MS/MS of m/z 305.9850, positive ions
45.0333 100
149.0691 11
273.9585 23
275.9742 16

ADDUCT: [M+H]+
FORMULA: C7H8IN5O
FRAGMENTS: 275.9742 C6H7IN5+; 273.9585 C6H5IN5+; 149.0691 C6H7N5+; 45.0333 C2H5O+
NEUTRAL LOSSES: CH2O (formaldehyde) to 275.9742; CH4O (methanol) to 273.9585
SMILES: COCn1ncnc1-n1cc(I)cn1
INSTRUMENT: Orbitrap ID-X
COLLISION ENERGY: 30% (normalized)
